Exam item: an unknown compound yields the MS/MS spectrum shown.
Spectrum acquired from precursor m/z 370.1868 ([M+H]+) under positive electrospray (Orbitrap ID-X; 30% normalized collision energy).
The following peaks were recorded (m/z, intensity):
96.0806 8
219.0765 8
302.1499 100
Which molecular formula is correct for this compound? C19H23N5O3
RDBE: 11
Substructures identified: methoxy; tertiary amine; benzene ring; piperidine; imidazole; pyrimidine
Compound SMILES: COc1cc2nc(CN3CCCC(n4ccnc4)C3)[nH]c(=O)c2cc1OC
